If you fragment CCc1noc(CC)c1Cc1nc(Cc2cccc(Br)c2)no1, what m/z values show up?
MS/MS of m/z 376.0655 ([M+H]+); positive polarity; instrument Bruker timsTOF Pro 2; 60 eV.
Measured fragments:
168.9657 ; intensité 100 / 90.0475 ; intensité 72 / 89.0388 ; intensité 37 / 82.0656 ; intensité 7 / 80.0487 ; intensité 4 / 104.0509 ; intensité 2 / 83.0497 ; intensité 2
